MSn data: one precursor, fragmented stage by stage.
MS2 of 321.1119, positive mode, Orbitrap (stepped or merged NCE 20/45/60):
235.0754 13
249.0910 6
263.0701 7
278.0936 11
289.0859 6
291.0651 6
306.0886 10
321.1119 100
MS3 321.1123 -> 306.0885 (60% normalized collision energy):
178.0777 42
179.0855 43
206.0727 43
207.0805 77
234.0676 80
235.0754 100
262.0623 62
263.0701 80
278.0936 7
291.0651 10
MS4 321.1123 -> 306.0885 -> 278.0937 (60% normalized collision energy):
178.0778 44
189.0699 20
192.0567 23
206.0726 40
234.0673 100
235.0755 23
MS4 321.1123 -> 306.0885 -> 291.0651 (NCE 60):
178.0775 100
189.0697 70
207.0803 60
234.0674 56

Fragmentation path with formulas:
C20H17O4+ -(CH3)-> C19H14O4+ -(CO)-> C18H14O3+
C20H17O4+ -(CH3)-> C19H14O4+ -(CH3)-> C18H11O4+
- What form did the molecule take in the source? [M+H-H2O]+
- Determine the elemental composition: C20H18O5
- Chemical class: Benzofurans
- Top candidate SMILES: COc1ccc2oc(C(O)c3c(C)oc4ccc(OC)cc34)cc2c1
- Identify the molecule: (5-methoxy-1-benzofuran-2-yl)(5-methoxy-2-methyl-1-benzofuran-3-yl)methanol
